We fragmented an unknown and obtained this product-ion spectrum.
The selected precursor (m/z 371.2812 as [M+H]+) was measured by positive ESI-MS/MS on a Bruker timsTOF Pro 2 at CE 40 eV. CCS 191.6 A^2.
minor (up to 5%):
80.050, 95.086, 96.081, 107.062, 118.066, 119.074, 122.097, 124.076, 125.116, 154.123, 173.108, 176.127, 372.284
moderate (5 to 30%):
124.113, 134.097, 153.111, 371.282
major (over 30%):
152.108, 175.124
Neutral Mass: 370.2733
Formula: C22H34N4O
Groups: amide; tertiary amine; aniline nitrogen; pyridine; piperidine
Smiles: c1cccc(N2CCC(CN(CC)C(=O)C3CCN(C4CC4)CC3)CC2)n1
